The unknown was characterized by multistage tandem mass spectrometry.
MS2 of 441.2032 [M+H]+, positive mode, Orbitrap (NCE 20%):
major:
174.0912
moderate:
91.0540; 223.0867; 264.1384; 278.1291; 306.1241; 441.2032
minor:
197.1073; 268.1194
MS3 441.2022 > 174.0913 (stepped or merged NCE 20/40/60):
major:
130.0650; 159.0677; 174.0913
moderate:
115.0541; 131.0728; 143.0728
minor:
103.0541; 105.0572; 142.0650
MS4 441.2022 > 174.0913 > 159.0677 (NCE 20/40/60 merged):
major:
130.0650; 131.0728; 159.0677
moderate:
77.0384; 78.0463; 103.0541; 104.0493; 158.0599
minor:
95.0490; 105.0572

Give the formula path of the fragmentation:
C25H25N6O2+ -(C14H13N5O)-> C11H12NO+ -(CH3)-> C10H9NO+
FORMULA	C25H24N6O2
SMILES	COc1ccc2[nH]cc(CCNC(=O)c3nnn(Cc4ccccc4)c3-n3cccc3)c2c1
